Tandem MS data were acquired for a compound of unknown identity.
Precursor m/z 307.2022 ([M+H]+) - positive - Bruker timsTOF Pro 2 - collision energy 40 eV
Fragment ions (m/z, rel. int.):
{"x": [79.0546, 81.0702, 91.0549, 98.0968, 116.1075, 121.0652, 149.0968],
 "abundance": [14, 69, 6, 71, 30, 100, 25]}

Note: [M+H]+ assumed; M = 307.2022 - 1.0073 = 306.1949 Da.
Mass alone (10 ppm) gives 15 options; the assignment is C17H26N2O3, error +1.9 ppm, RDBE 6.
Assigned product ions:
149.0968 C10H13O+, loss of C7H14N2O2
121.0652 C8H9O+, loss of C9H18N2O2
116.1075 C6H14NO+, loss of C11H13NO2
98.0968 C6H12N+, loss of C11H15NO3
91.0549 C7H7+, loss of C10H20N2O3; benzyl/tropylium
81.0702 C6H9+, loss of C11H18N2O3
79.0546 C6H7+, loss of C11H20N2O3
It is 3-[(2-hydroxycyclopentyl)methyl]-1-[1-(3-methoxyphenyl)propan-2-yl]urea, C17H26N2O3; SMILES string C(NC(=O)NC(C)Cc1cccc(OC)c1)C1CCCC1O.
